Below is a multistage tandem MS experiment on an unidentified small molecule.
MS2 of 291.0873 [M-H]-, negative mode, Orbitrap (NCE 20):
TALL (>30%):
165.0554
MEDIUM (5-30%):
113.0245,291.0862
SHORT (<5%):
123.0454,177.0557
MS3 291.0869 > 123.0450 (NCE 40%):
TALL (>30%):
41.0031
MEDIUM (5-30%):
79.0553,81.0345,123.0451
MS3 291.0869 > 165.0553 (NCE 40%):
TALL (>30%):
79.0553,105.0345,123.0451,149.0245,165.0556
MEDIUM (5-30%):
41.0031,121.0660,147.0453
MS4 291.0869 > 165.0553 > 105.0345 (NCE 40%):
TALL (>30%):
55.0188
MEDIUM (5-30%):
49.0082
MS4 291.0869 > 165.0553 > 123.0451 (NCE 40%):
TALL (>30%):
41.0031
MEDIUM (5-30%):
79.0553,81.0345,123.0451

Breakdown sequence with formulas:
C15H15O6- -(C8H8O4)-> C7H7O2-
C15H15O6- -(C6H6O3)-> C9H9O3- -(C2H4O2)-> C7H5O-
C15H15O6- -(C6H6O3)-> C9H9O3- -(C2H2O)-> C7H7O2-
Q: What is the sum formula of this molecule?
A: C15H16O6
Q: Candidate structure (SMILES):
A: CC(=O)c1cc(C)c(O)c(CC2=C(O)C(C)OC2=O)c1O
Q: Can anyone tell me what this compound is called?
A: Peniphenone D
Q: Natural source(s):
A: Penicillium dipodomyicola
